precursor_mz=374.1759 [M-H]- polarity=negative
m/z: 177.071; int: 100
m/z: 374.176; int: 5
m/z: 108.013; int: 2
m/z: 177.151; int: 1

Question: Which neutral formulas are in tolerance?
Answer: C11H28Cl2FN9 (+0.8 ppm), C16H29N3O5S (+1.0 ppm), C15H31ClFNO6 (+2.1 ppm), C15H32Cl2FN3O2 (-6.4 ppm); 67 CHNOPSFCl formulas within 10 ppm
Question: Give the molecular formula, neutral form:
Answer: C16H29N3O5S
Question: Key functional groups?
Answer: sulfonamide; urea; pyrrolidine
Question: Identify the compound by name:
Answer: N-{1,9-dioxaspiro[5.5]undecan-4-yl}-3-(ethylsulfamoyl)pyrrolidine-1-carboxamide
Question: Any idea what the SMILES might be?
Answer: CCNS(=O)(=O)C1CCN(C(=O)NC2CCOC3(CCOCC3)C2)C1
Question: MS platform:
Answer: Bruker timsTOF Pro 2
Question: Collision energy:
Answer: 20 eV
Question: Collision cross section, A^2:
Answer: 187.6
